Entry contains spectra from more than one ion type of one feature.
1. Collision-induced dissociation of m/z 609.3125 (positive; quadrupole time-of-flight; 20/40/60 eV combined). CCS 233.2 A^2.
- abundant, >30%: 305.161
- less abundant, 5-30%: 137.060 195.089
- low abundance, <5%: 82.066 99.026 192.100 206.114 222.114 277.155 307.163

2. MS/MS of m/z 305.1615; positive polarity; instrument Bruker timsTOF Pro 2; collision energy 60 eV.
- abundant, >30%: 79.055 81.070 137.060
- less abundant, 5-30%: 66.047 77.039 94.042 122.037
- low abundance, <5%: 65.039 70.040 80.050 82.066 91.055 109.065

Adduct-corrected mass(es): 304.1526 from 609.3125 as [2M+H]+, 304.1542 from 305.1615 as [M+H]+.
Q: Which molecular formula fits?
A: C15H20N4O3
Q: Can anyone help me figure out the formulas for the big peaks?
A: from the [2M+H]+ precursor, 305.161 C15H21N4O3+; 195.089 C8H11N4O2+; 137.060 C8H9O2+
Q: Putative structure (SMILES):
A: CCc1oc(C(=O)N2CCC(O)(Cn3ccnn3)C2)cc1C
